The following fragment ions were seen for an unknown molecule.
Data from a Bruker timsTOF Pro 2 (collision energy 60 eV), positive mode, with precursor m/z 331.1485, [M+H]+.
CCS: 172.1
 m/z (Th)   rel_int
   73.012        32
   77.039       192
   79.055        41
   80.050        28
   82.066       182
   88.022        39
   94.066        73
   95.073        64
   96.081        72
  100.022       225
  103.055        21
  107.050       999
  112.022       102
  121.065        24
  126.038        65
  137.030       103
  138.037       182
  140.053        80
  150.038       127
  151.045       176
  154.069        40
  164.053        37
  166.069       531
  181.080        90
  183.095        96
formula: C18H22N2O2S
smiles: Cc1cnc(C2CCN(C(=O)CCc3ccc(O)cc3)CC2)s1
